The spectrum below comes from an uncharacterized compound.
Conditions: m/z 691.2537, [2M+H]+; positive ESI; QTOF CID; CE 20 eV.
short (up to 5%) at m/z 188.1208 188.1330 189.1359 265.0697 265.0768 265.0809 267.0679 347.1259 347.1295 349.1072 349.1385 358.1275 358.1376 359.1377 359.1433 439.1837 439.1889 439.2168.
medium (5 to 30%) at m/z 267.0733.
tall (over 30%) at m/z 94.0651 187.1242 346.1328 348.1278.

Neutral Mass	345.1244
Precursor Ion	C36H41Cl2N6O4+
Fragments	94.0651 C6H8N+
Formula	C18H20ClN3O2
Rdbe	10
Groups	amide; lactam; benzene ring; aryl chloride
Smiles	CN(Cc1cccn1C)C(=O)c1cc(N2CCCC2=O)ccc1Cl
Name	2-chloro-N-methyl-N-[(1-methyl-1H-pyrrol-2-yl)methyl]-5-(2-oxopyrrolidin-1-yl)benzamide
